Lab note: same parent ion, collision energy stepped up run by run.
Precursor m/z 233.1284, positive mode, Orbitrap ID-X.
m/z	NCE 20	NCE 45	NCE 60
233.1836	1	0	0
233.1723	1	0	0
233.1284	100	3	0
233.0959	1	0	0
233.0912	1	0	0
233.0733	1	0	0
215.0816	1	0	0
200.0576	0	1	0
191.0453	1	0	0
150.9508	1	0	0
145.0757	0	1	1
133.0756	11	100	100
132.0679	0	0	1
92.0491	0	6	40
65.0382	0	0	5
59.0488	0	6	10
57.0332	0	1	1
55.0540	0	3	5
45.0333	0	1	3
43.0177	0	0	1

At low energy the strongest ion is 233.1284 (C13H17N2O2+), but at high energy 133.0756 (C8H9N2+) outgrows it.
By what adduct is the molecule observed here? [M+H]+
MS2 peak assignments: 133.0756 C8H9N2+, 59.0488 C3H7O+
Molecular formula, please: C13H16N2O2
Can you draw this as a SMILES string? Cc1nc2ccccc2n1C(C(=O)O)C(C)C
